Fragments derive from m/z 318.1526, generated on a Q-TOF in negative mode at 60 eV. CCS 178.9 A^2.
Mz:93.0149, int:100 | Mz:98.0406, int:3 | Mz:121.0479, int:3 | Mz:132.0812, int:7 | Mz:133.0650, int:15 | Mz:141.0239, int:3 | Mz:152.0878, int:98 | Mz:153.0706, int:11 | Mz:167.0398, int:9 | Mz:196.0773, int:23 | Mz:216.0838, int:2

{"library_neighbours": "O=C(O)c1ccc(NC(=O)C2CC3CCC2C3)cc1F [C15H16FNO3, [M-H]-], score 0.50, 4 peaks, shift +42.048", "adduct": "[M-H]-", "formula": "C15H23F2NO4", "groups": "ester; amide; alcohol; methoxy", "smiles": "COC(=O)C1(NC(=O)C(F)(F)C2(O)CCC2)CCCCCC1", "name": "methyl 1-[2,2-difluoro-2-(1-hydroxycyclobutyl)acetamido]cycloheptane-1-carboxylate"}
